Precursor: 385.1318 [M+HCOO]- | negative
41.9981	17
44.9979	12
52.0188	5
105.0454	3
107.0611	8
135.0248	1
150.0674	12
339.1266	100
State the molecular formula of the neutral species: C18H17FN4O2
Can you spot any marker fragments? 41.9981 = cyanate
Best-matching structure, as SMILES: O=C(NCCc1coc(-c2ccc(F)cc2)n1)c1n[nH]c2c1CCC2
Instrument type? Orbitrap ID-X
Collision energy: stepped or merged NCE 15/20/60
